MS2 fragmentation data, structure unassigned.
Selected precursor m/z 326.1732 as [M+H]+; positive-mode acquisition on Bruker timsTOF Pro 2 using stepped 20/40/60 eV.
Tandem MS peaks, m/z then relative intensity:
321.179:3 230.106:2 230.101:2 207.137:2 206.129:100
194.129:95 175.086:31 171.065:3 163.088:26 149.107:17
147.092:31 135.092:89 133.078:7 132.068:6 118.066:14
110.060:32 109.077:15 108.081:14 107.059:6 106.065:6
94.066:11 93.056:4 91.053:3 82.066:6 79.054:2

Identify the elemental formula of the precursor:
C16H20N7O+
m/z 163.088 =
C9H11N2O+
Identify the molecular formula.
C16H19N7O
Detected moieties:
lactam; aniline nitrogen; nitrile; pyrazole
Enter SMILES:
Cc1c(C2C(CNc3cnc(C#N)cn3)CC(=O)N2C)cnn1C
